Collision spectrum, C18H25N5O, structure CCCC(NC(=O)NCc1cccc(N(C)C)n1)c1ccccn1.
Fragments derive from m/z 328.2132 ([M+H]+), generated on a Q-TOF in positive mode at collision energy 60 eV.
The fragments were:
ProductMz INTENSITY ion
=============================
92.0498   510       C6H6N+
93.0574   895       C6H7N+
94.0652   1000      C6H8N+
106.0654  955       C7H8N+
118.0657  507       C8H8N+
120.0691  321       C7H8N2+
134.0968  917       C9H12N+
135.0927  912       C8H11N2+
CCS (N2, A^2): 182.6
